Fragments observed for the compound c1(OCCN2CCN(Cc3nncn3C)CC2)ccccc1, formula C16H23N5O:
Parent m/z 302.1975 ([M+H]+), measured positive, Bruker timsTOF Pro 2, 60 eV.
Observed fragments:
moz = 70.065 | intensity = 24
moz = 77.039 | intensity = 36
moz = 82.065 | intensity = 28
moz = 83.061 | intensity = 30
moz = 91.055 | intensity = 35
moz = 93.070 | intensity = 12
moz = 97.077 | intensity = 52
moz = 98.085 | intensity = 100
moz = 103.054 | intensity = 16
moz = 111.092 | intensity = 22
moz = 121.065 | intensity = 16
moz = 125.108 | intensity = 16
Ion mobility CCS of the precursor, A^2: 171.7
